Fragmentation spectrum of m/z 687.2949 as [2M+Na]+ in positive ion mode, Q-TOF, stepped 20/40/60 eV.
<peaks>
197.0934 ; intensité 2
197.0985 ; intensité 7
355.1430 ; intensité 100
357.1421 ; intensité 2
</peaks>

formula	C21H20N2O2
smiles	COc1ccc(C(NC(=O)c2ccc(C)nc2)c2ccccc2)cc1
name	N-[(4-methoxyphenyl)(phenyl)methyl]-6-methylpyridine-3-carboxamide
